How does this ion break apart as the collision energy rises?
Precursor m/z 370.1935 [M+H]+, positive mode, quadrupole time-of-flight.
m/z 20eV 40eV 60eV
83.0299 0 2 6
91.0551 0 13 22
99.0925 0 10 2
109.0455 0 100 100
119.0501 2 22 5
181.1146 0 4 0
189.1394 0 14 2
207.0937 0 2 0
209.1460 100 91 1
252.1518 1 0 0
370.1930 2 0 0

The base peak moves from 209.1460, C12H18FN2+, at the lowest energy to 109.0455, C7H6F+, at the highest.
{"fragments": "209.1460 C12H18FN2+; 109.0455 C7H6F+; 99.0925 C5H11N2+", "formula": "C21H24FN3O2", "smiles": "C(c1ccc(F)cc1)N1CCCN(C(=O)NC2COc3ccccc32)CC1", "name": "N-(2,3-dihydro-1-benzofuran-3-yl)-4-[(4-fluorophenyl)methyl]-1,4-diazepane-1-carboxamide"}
